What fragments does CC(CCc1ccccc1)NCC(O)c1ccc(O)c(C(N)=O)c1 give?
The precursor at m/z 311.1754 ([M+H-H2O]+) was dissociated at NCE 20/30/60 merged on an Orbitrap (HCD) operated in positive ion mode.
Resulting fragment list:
91.0538 100
106.0648 12
134.0598 20
162.0548 77
179.0815 16
207.1128 23
294.1497 14
311.1755 37
